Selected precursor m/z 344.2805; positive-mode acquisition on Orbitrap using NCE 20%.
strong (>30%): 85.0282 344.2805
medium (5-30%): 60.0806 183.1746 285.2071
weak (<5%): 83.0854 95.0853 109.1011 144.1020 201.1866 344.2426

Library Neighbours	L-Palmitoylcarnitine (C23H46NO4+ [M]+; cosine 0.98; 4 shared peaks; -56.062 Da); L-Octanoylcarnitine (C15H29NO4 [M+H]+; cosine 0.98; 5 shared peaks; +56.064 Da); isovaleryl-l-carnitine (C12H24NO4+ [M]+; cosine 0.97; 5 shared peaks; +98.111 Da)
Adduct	[M]+
Formula	C19H38NO4+
Precursor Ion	C19H38NO4+
Diagnostic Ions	85.0282 = acylcarnitine marker; 60.0806 = protonated trimethylamine
Class	Fatty acid esters
Np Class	Fatty acids; Fatty esters; Fatty acyl carnitines
Smiles	CCCCCCCCCCCC(=O)OC(CC(=O)O)C[N+](C)(C)C
Name	Lauroylcarnitine
Reported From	Homo sapiens
